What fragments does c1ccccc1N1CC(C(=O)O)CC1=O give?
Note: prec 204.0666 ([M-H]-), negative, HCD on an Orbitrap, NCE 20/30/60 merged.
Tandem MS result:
160.0765; 100% "C10H10NO-"
99.0087; 75% "C4H3O3-"
204.0661; 59% "C11H10NO3-"
92.0502; 15% "C6H6N-"
174.0558; 11% "C10H8NO2-"
67.0187; 9% "C4H3O-"
55.0186; 4% "C3H3O-"
